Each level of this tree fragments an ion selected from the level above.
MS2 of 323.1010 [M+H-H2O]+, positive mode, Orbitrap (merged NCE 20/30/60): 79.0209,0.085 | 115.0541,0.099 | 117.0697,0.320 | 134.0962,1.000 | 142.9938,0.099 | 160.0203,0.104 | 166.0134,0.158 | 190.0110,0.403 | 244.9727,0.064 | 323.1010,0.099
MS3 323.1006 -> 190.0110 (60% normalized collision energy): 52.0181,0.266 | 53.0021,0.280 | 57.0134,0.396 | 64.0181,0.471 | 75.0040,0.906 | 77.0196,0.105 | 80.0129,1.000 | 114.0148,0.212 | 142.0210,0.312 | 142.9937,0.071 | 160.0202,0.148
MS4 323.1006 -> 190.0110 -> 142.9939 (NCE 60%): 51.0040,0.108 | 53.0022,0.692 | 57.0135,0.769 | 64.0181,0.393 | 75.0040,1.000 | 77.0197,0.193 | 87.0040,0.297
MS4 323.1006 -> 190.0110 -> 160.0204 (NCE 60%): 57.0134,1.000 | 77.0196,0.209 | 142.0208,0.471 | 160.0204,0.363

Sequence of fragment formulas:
C16H14F3N2O2+ -(C9H11N)-> C7H3F3NO2+ -(CH2FN)-> C6HF2O2+
FORMULA: C16H15F3N2O3
SMILES: CC(O)(CNC(=O)c1c[nH]c(=O)c(C(F)(F)F)c1)c1ccccc1
